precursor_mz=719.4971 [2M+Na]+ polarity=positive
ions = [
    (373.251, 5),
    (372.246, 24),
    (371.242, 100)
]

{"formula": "C19H32N4O2", "precursor_ion": "C38H64N8NaO4+", "instrument": "Bruker timsTOF Pro 2", "collision_energy": "60 eV", "ccs": "277.6"}
